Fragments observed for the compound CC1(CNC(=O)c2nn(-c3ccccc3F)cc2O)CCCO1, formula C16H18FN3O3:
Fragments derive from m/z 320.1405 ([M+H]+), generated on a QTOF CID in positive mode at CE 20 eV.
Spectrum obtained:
tall [30-100%]: 222.068 [C10H9FN3O2+], 205.042 [C10H6FN2O2+], 320.141 [C16H19FN3O3+]
medium [5-30%]: 99.081 [C6H11O+]
short [0-5%]: 302.131 [C16H17FN3O2+], 98.098 [C6H12N+]
